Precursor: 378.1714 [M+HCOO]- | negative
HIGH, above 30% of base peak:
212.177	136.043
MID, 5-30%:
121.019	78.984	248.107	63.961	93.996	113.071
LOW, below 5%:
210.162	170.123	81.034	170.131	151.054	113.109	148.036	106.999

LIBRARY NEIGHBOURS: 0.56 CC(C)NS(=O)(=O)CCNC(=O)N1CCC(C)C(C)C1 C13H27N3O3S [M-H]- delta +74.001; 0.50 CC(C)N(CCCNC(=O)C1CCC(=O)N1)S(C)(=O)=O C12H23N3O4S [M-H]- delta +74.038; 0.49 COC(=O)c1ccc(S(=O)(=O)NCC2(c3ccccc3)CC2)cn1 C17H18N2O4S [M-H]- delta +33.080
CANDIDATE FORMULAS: C16H29Cl2N3 (-2.0 ppm), C14H27N3O4S (+2.9 ppm), C15H28NO5P (+8.1 ppm), C11H23N7O5 (-8.6 ppm); 33 CHNOPSFCl formulas within 10 ppm
FORMULA: C14H27N3O4S
FRAGMENTS: 212.177 C11H22N3O-, 136.043 C4H10NO2S-, 121.019 C3H7NO2S-
SMILES: CC(=O)N1CCCC1C(=O)NCCCN(C(C)C)S(C)(=O)=O
INSTRUMENT: Bruker timsTOF Pro 2
COLLISION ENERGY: 60 eV
CCS: 188.5
